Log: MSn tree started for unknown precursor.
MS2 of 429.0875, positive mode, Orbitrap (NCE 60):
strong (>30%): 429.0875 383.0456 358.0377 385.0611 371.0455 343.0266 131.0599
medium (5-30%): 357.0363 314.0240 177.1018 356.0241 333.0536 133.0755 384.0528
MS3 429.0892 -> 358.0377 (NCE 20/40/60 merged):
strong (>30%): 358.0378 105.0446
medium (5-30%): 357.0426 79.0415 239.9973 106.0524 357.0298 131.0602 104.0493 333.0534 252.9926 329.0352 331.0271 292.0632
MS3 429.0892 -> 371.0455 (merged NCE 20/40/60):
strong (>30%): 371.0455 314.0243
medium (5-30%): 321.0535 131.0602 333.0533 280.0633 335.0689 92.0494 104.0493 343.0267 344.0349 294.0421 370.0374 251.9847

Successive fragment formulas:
C21H19Cl2N4O2+ -(CH10ClN)-> C20H9ClN3O2+
C21H19Cl2N4O2+ -(C3H6O)-> C18H13Cl2N4O+
1. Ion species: [M+H]+
2. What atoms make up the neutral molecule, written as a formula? C21H18Cl2N4O2
3. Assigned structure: Cn1c(=O)c(-c2nc3ccc(N4CCOCC4)cc3[nH]2)c(Cl)c2cc(Cl)ccc21
